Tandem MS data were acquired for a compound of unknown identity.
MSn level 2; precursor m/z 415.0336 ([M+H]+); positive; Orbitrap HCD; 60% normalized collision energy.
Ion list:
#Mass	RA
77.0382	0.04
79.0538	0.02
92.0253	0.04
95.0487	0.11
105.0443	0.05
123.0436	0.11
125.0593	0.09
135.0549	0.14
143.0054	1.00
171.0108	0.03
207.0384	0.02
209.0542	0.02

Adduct [M+H]+ -> M = 415.0336 - 1.0073 = 414.0263 Da
157 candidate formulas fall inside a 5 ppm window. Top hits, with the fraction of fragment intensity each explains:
C15H12FN2O9P -0.3 ppm, 100%
C11H8F5N6O4P -0.4 ppm, 100%
C14H8F2N4O9 +0.9 ppm, 100%
C17H16ClFN2O3S2 -2.8 ppm, 100%
The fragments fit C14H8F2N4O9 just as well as C17H16ClFN2O3S2, but the true formula is C17H16ClFN2O3S2 (-2.8 ppm, RDBE 10).
Diagnostic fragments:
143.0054 C7H5ClF+, loss of C10H12N2O3S2
95.0487 C6H7O+, loss of C11H10ClFN2O2S2
77.0382 C6H5+, loss of C11H12ClFN2O3S2; phenyl
Each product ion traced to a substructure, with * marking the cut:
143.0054 *Cc1c(F)cccc1Cl
95.0487 *Oc1ccc(*)cc1
77.0382 *c1ccc(*)cc1
Record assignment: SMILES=COc1ccc(S(=O)(=O)N2CCN=C2SCc2c(F)cccc2Cl)cc1; formula=C17H16ClFN2O3S2
